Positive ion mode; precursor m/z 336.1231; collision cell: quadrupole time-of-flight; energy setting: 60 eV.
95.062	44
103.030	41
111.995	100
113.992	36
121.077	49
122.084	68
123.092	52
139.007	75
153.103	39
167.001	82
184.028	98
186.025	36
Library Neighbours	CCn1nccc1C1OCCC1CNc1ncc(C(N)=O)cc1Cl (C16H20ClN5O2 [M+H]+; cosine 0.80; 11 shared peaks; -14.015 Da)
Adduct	[M+H]+
Candidate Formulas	C15H18ClN5O2 (+2.7 ppm), C10H23F2N3O3S2 (+2.8 ppm), C12H22Cl2F3N3 (+4.6 ppm), C12H24ClF2NO3S (+7.4 ppm), C9H23Cl2N5O4 (+9.3 ppm); 68 CHNOPSFCl formulas within 10 ppm
Formula	C15H18ClN5O2
Fragments	184.028 C7H7ClN3O+, 167.001 C7H4ClN2O+, 111.995 C5H3ClN+
Smiles	C1CC(CNc2ncc(C(N)=O)cc2Cl)C(c2ccnn2C)O1
